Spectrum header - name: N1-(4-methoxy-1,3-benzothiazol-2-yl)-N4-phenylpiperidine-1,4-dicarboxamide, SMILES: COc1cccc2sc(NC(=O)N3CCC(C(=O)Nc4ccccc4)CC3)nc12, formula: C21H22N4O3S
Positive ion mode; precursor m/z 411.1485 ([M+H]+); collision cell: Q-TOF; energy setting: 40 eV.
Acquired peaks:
picco 84.081 int. 38 C5H10N+
picco 112.076 int. 303 C6H10NO+
picco 192.000 int. 132 C8H4N2O2S+
picco 205.134 int. 117 C12H17N2O+
picco 207.024 int. 999
CCS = 191.3
